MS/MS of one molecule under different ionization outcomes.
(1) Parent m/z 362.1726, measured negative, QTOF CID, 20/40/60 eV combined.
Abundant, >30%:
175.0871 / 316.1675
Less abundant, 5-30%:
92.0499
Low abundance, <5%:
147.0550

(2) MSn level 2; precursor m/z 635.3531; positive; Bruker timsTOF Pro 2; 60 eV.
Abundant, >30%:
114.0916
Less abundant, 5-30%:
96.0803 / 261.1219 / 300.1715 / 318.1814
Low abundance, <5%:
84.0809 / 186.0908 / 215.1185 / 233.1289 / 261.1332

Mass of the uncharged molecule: 317.1744 from 362.1726 as [M+HCOO]-; 317.1729 from 635.3531 as [2M+H]+.
What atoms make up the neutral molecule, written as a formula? C17H23N3O3
Q: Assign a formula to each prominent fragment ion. from the [2M+H]+ precursor, 318.1814 C17H24N3O3+, 300.1715 C17H22N3O2+, 261.1219 C14H17N2O3+, 114.0916 C6H12NO+, 96.0803 C6H10N+
SMILES: O=C(CN1CCCC(O)C1)Nc1cccc(C(=O)NC2CC2)c1
